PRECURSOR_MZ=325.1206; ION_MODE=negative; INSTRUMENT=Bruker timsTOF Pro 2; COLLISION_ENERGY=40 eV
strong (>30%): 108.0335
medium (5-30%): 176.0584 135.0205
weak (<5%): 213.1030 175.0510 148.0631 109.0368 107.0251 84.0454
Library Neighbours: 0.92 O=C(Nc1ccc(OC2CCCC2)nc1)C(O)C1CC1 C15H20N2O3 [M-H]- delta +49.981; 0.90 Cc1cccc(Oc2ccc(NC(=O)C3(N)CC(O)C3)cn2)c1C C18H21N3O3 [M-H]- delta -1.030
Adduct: [M-H]-
Formula: C18H18N2O4
Groups: carboxylic acid; amide; benzene ring; pyridine
Name: 2-({1-[(4-methylphenyl)methyl]-2-oxo-1,2-dihydropyridin-3-yl}carbamoyl)cyclopropane-1-carboxylic acid
Smiles: Cc1ccc(Cn2cccc(NC(=O)C3CC3C(=O)O)c2=O)cc1
